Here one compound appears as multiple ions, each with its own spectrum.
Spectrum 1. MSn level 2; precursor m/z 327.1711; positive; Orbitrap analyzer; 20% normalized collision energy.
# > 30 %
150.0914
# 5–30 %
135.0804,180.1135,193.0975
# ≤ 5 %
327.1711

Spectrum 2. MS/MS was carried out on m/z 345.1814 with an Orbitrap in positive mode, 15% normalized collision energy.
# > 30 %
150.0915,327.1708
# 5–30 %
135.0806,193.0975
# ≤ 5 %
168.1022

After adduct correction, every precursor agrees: 344.1744 from 327.1711 as [M+H-H2O]+, 344.1741 from 345.1814 as [M+H]+.
Formula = C19H24N2O4
Fragments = from the [M+H]+ precursor, 327.1708 C19H23N2O3+; 193.0975 C10H13N2O2+; 168.1022 C9H14NO2+; 150.0915 C9H12NO+; 135.0806 C9H11O+
Smiles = COc1cccc(C(O)CNC(=O)NC(C)c2cccc(OC)c2)c1
